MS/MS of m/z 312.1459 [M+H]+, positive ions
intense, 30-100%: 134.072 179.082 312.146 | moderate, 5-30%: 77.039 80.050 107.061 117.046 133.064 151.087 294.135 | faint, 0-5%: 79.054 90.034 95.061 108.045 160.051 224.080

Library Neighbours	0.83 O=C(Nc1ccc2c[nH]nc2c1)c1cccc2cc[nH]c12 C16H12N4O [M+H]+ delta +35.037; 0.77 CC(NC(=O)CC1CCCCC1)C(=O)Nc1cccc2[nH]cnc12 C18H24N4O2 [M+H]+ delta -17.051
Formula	C16H17N5O2
Precursor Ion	C16H18N5O2+
Fragments	294.135 C16H16N5O+; 179.082 C9H11N2O2+; 134.072 C7H8N3+; 107.061 C6H7N2+; 77.039 C6H5+
Diagnostic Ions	77.039 = phenyl
Smiles	CCc1n[nH]c(=O)c(C(=O)Nc2ccc3[nH]ncc3c2)c1CC
Name	5,6-diethyl-N-(1H-indazol-5-yl)-3-oxo-2,3-dihydropyridazine-4-carboxamide
Instrument	Bruker timsTOF Pro 2
Collision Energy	stepped 20/40/60 eV
Ccs	184.1
